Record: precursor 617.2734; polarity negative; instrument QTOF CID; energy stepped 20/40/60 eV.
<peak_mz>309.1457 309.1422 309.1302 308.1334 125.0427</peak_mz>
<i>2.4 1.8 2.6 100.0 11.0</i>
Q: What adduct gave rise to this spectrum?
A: [2M-H]-
Q: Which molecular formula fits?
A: C16H23NO3S
Q: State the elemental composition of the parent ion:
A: C32H45N2O6S2-
Q: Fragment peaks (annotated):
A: 308.1334 C16H22NO3S-, 125.0427 C7H9S-
Q: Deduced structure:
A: CC(C)c1ccsc1C(=O)N1CCCC(CCC(=O)O)C1
